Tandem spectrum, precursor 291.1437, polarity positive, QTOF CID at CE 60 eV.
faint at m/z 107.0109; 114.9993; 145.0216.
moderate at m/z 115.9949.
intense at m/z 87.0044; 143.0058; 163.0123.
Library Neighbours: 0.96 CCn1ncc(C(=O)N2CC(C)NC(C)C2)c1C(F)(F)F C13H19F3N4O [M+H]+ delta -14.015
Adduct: [M+H]+
Neutral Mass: 290.1354
Formula: C12H17F3N4O
Fragments: 163.0123 C5H2F3N2O+, 143.0058 C5HF2N2O+
Rdbe: 5
Smiles: CC(C)n1ncc(C(=O)N2CCNCC2)c1C(F)(F)F
